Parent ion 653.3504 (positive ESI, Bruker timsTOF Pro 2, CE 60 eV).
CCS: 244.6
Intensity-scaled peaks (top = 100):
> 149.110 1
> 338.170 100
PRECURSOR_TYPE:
[2M+Na]+
Best-fit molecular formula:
C15H21N7O
What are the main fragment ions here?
338.170 C15H21N7NaO+
Number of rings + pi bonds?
9
